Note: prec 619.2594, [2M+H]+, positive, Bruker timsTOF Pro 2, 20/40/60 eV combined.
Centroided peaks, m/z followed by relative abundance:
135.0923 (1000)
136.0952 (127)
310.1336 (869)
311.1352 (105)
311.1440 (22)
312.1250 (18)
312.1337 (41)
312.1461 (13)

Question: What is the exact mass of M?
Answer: 309.1259
Question: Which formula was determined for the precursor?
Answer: C26H39N10O4S2+
Question: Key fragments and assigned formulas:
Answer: 135.0923 C8H11N2+
Question: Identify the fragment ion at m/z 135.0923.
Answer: C8H11N2+
Question: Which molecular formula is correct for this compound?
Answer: C13H19N5O2S
Question: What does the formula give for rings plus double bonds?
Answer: 7
Question: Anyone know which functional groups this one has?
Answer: sulfonamide, imidazole, pyrazole
Question: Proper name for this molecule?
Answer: N-({5H,6H,7H,8H-imidazo[1,2-a]pyridin-2-yl}methyl)-N,1-dimethyl-1H-pyrazole-4-sulfonamide
Question: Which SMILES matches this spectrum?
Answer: c1(S(=O)(=O)N(C)Cc2cn3c(n2)CCCC3)cnn(C)c1
